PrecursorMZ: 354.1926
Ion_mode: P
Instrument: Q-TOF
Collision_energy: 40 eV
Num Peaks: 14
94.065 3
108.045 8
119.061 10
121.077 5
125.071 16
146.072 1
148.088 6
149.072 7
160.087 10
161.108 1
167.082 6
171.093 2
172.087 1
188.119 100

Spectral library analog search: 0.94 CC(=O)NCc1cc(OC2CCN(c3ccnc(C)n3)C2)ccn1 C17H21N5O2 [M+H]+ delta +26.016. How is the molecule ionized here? [M+H]+. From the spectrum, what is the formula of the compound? C19H23N5O2. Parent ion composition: C19H24N5O2+. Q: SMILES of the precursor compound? CC(=O)NCc1cc(OC2CCN(c3ccnc(C4CC4)n3)C2)ccn1.
